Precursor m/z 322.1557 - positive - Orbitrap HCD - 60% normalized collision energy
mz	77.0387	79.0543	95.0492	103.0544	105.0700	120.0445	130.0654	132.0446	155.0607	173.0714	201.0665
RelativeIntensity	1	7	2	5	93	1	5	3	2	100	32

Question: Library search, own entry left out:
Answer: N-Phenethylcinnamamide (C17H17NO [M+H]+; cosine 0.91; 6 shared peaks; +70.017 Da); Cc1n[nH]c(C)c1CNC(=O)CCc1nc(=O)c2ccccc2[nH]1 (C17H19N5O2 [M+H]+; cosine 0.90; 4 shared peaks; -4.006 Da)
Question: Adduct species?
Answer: [M+H]+
Question: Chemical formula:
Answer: C19H19N3O2
Question: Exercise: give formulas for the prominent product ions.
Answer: 201.0665 C11H9N2O2+, 173.0714 C10H9N2O+, 132.0446 C8H6NO+, 130.0654 C9H8N+, 105.0700 C8H9+, 103.0544 C8H7+, 79.0543 C6H7+
Question: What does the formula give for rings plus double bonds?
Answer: 12
Question: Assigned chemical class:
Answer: Organoheterocyclic compounds > Diazanaphthalenes > Benzodiazines
Question: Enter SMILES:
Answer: N(C(=O)CCc1nc2ccccc2c(=O)[nH]1)C(C)c1ccccc1
